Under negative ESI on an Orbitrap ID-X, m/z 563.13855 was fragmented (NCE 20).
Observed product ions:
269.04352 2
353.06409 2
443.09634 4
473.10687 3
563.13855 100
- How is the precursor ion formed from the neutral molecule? [M-H]-
- Calc. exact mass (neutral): 564.1479
- Which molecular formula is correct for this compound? C26H28O14
- MS2 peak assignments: 443.09634 C22H19O10-
- Compound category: Flavonoids / Flavonoid glycosides
- Predicted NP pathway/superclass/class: Shikimates and Phenylpropanoids > Flavonoids
- Which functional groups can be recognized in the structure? phenol, alcohol, benzene ring
- Write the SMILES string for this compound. O=c1cc(-c2ccc(O)cc2)oc2c(C3OC(CO)C(O)C(O)C3O)c(O)c(C3OCC(O)C(O)C3O)c(O)c12
- Substance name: Corymboside
